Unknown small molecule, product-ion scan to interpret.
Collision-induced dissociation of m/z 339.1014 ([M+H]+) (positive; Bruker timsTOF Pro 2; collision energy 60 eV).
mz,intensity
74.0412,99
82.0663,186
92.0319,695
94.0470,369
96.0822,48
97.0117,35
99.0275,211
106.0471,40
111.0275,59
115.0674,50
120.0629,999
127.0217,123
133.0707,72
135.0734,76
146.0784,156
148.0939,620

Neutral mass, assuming [M+H]+: 339.1014 - 1.0073 = 338.0941 Da.
Taking C13H20F2N2O2S2 from the 93 candidates at 10 ppm (+2.1 ppm error, RDBE 4).
So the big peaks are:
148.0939 C7H12F2N+, loss of C6H9NO2S2
146.0784 C7H10F2N+, loss of C6H11NO2S2
135.0734 C5H9F2N2+, loss of C8H12O2S2
120.0629 C5H8F2N+, loss of C8H13NO2S2
115.0674 C5H8FN2+, loss of C8H13FO2S2
94.0470 C3H6F2N+, loss of C10H15NO2S2
92.0319 C3H4F2N+, loss of C10H17NO2S2
82.0663 C5H8N+, loss of C8H13F2NO2S2
74.0412 C3H5FN+, loss of C10H16FNO2S2
The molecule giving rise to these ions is Cc1cc(S(=O)(=O)NC2CCN(CC(F)F)CC2)sc1C (C13H20F2N2O2S2).
